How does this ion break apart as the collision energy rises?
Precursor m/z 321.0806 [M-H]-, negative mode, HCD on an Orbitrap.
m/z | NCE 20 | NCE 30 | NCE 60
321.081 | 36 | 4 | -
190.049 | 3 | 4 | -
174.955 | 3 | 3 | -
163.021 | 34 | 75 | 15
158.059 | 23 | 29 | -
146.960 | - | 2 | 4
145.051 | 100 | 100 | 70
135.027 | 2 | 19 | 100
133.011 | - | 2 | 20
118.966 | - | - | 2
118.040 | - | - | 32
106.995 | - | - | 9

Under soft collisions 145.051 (C7H5N4-) leads; under hard collisions 135.027 (C8H7S-) leads.
Fragments	163.021 C9H7OS-; 158.059 C8H6N4-; 145.051 C7H5N4-; 135.027 C8H7S-; 133.011 C8H5S-
Formula	C17H14N4OS
Smiles	c1coc(C(CNc2ncnc3ncccc23)c2ccsc2)c1
